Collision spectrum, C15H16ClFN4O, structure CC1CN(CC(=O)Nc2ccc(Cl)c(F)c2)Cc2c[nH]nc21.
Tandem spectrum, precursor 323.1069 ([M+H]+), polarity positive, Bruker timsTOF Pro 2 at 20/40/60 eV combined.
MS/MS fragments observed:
tall [over 30%]: 323.108 [C15H17ClFN4O+] 158.017 [C7H6ClFN+] 150.103 138.103 121.076 [C7H9N2+] 109.077 [C6H9N2+]
medium [5 to 30%]: 215.039 [C9H9ClFN2O+] 107.061 [C6H7N2+]
